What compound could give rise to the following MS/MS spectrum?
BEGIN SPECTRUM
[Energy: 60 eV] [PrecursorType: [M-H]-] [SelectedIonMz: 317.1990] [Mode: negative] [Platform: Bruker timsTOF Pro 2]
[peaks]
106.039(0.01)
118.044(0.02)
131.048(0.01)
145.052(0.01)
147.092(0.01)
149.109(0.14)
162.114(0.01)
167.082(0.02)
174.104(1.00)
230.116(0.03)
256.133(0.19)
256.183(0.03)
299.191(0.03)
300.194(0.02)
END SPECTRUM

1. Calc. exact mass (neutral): 318.2056
2. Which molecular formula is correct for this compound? C17H26N4O2
3. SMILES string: NC(=O)C1(NC(=O)c2cc(C3CCCCC3)n[nH]2)CCCCC1
